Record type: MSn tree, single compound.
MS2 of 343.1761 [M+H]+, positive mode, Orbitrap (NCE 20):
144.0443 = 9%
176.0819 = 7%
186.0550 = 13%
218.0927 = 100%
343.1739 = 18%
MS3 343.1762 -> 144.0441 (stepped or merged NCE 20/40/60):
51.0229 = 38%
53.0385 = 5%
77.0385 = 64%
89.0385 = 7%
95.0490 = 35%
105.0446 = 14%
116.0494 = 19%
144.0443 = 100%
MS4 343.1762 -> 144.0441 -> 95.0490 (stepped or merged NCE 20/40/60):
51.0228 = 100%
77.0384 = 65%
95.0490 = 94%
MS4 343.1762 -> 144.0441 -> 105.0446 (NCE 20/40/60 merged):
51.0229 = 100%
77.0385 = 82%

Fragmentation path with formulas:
C18H23N4O3+ -(C9H17N3O2)-> C9H6NO+
formula: C18H22N4O3
name: N-cyclohexyl-2-[(5-methyl-3-phenylisoxazol-4-yl)carbonyl]hydrazinecarboxamide
smiles: Cc1onc(-c2ccccc2)c1C(=O)NNC(=O)NC1CCCCC1
